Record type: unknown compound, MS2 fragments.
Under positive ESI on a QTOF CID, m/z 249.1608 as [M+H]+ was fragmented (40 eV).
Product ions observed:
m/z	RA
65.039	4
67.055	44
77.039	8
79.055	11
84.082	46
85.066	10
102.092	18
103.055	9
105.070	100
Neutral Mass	248.1525
Precursor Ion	C14H21N2O2+
Fragments	105.070 C8H9+; 84.082 C5H10N+; 67.055 C5H7+
Formula	C14H20N2O2
Rdbe	6
Smiles	O=C(NCCc1ccccc1)NC1(CO)CCC1
Name	3-[1-(hydroxymethyl)cyclobutyl]-1-(2-phenylethyl)urea
